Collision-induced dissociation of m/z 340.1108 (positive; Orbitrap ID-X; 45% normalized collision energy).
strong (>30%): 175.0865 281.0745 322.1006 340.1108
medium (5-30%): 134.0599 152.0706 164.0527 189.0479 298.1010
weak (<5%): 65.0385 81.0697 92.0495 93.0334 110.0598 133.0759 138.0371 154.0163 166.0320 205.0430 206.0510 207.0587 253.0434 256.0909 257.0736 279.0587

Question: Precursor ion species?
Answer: [M+H]+
Question: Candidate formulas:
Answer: C8H21ClF2N5O3P (-1.0 ppm), C18H17N3O2S (-1.8 ppm), C18H14F5N (-3.3 ppm); 37 CHNOPSFCl formulas within 5 ppm
Question: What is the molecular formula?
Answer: C18H17N3O2S
Question: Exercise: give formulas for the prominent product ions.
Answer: 322.1006 C18H16N3OS+; 298.1010 C16H16N3OS+; 281.0745 C16H13N2OS+; 189.0479 C10H9N2S+; 134.0599 C8H8NO+
Question: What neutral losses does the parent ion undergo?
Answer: H2O (water) to 322.1006, C2H2O (ketene) to 298.1010
Question: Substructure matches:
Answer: amide; benzene ring; thiophene; pyrimidine
Question: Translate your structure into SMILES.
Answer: CC(=O)Nc1cccc(Oc2nc(C)nc3sc4c(c23)CCC4)c1
